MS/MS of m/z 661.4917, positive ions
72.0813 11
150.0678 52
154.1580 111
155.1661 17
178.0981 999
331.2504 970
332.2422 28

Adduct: [2M+H]+
Neutral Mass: 330.2420
Formula: C19H30N4O
Fragments: 331.2504 C19H31N4O+, 178.0981 C9H12N3O+, 154.1580 C10H20N+
Smiles: CCn1nc(NC(=O)N(CC2CCCCC2)C2CC2)cc1C1CC1
Instrument: Bruker timsTOF Pro 2
Collision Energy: 20/40/60 eV combined
Ccs: 274.1
